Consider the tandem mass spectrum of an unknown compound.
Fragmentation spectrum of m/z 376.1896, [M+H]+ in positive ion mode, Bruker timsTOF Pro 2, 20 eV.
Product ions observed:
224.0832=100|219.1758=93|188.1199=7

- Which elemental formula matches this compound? C19H26ClN5O
- Elucidated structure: CC(NC1CCOC1c1ccc(Cl)cc1)c1nnnn1C1CCCCC1
